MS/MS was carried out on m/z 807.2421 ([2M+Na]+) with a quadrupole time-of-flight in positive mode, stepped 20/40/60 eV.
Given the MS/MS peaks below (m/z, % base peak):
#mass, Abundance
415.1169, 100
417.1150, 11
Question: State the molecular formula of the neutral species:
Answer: C16H20N6O4S
